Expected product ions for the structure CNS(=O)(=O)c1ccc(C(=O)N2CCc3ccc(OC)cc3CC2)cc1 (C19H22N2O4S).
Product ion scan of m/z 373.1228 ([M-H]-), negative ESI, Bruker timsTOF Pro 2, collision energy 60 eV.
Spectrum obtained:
106.066 832 C7H8N-
119.050 145 C8H7O-
131.050 401 C9H7O-
131.061 175
132.058 169 C9H8O-
133.066 460 C9H9O-
145.066 174 C10H9O-
146.060 264 C9H8NO-
160.076 411 C10H10NO-
161.076 999
266.119 375 C17H16NO2-
293.130 507
Collision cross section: 199.8
